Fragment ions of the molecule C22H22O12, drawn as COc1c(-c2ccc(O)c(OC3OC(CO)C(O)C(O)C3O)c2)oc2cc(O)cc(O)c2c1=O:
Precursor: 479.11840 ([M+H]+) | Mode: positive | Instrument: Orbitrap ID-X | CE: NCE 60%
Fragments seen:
302.04260 = 999 C15H10O7+ / 317.06613 = 191 C16H13O7+ / 301.03488 = 136 C15H9O7+ / 274.04752 = 76 C14H10O6+ / 228.04198 = 33 / 85.02809 = 23 C4H5O2+
